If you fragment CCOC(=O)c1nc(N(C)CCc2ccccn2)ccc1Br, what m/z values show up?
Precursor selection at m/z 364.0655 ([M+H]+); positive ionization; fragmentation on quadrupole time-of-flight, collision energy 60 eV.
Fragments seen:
+++, above 30% of base peak: 106.066. ++, 5-30%: 78.034 184.971 143.945 118.053 210.103 119.060 120.069.
